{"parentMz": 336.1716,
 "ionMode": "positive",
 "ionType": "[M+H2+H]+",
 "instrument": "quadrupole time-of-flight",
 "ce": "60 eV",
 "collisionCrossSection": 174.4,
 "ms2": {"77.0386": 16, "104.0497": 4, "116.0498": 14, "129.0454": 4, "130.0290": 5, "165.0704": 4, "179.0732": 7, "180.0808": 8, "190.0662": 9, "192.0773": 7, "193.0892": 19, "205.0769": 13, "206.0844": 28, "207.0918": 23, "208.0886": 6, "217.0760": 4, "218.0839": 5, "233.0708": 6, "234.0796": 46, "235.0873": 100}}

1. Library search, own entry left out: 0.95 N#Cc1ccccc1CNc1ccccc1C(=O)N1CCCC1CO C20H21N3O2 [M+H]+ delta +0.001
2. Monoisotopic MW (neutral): 333.1489
3. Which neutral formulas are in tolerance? C17H20FN3O3 (-0.6 ppm), C13H19N9S (+0.8 ppm), C15H17F2N7 (-8.0 ppm), C9H25ClFN7OS (-8.1 ppm); 47 CHNOPSFCl formulas within 10 ppm
4. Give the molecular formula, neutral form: C17H20FN3O3
5. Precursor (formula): C17H23FN3O3+
6. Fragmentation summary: 235.0873 C12H12FN2O2+, 234.0796 C12H11FN2O2+, 207.0918 C14H11N2+, 116.0498 C8H6N+, 77.0386 C6H5+
7. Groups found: amide, lactam, benzene ring, aryl fluoride
8. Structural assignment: CNC(=O)C1CC(=O)N(C2CN(C(=O)c3cc(F)ccc3C)C2)C1
9. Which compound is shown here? 1-[1-(5-fluoro-2-methylbenzoyl)azetidin-3-yl]-N-methyl-5-oxopyrrolidine-3-carboxamide
